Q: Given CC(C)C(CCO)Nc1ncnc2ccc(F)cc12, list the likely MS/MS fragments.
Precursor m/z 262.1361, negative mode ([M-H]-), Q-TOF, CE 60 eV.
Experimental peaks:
# large (30-100%)
135.036
# medium (5-30%)
115.030, 160.031 [C8H3FN3-], 161.052 [C9H6FN2-], 162.048 [C8H5FN3-], 173.038
# small (0-5%)
88.020, 113.014, 173.041
CCS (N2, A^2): 160.1
